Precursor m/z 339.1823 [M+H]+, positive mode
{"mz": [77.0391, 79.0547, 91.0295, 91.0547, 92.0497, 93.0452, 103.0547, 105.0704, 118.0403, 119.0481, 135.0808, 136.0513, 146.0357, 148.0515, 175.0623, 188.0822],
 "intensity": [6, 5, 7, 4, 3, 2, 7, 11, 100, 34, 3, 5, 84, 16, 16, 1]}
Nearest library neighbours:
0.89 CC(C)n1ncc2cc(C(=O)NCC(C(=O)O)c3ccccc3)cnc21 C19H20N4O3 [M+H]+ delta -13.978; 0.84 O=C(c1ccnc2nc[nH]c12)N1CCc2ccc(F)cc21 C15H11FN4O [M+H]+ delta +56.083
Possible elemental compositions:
C19H22N4O2 (+2.2 ppm), C15H28ClFN2O3 (-6.6 ppm), C17H32Cl2O2 (-8.6 ppm), C16H23F5N2 (-9.2 ppm); 38 CHNOPSFCl formulas within 10 ppm
Write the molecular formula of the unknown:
C19H22N4O2
Q: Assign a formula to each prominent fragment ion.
175.0623 C8H7N4O+; 148.0515 C7H6N3O+; 146.0357 C7H4N3O+; 119.0481 C8H7O+; 118.0403 C6H4N3+
Determine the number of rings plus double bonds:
11
Identify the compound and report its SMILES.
COc1ccccc1CCNC(=O)c1cnc2c(cnn2C(C)C)c1
Compound:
N-[2-(2-methoxyphenyl)ethyl]-1-(propan-2-yl)-1H-pyrazolo[3,4-b]pyridine-5-carboxamide
MS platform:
Bruker timsTOF Pro 2
Energy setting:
60 eV
Collision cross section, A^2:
185.6
